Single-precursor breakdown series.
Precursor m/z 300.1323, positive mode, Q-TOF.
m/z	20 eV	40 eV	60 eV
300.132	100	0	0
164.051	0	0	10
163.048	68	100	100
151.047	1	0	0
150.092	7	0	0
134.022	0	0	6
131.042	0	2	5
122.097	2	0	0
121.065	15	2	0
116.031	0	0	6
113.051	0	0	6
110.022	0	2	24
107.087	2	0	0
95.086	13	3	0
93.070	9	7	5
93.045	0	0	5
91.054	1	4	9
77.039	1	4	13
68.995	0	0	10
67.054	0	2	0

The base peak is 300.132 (C14H17F3N3O+) when the collision energy is low and 163.048 (C6H6F3N2+) when it is high.
Precursor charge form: [M+H-NH3]+
Give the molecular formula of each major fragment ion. 163.048 C6H6F3N2+, 121.065 C8H9O+, 95.086 C7H11+, 77.039 C6H5+
Suggest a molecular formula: C14H19F3N4O
What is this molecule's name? 6-amino-N-{[1-methyl-3-(trifluoromethyl)-1H-pyrazol-5-yl]methyl}bicyclo[3.2.0]heptane-3-carboxamide
Annotated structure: Cn1nc(C(F)(F)F)cc1CNC(=O)C1CC2CC(N)C2C1
